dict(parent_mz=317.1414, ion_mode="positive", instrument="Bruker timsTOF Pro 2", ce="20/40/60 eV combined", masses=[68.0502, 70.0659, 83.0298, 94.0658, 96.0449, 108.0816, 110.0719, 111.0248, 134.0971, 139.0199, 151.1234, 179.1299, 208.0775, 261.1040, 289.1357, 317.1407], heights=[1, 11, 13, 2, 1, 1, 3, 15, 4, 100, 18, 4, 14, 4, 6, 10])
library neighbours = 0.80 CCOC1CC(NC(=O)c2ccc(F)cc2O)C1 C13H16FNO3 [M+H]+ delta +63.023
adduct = [M+H]+
formula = C16H17FN4O2
fragments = 208.0775 C11H11FNO2+, 139.0199 C7H4FO2+, 111.0248 C6H4FO+, 83.0298 C5H4F+, 70.0659 C4H8N+
smiles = O=C(c1ccc(O)c(F)c1)N1CCC(n2cc(C3CC3)nn2)C1
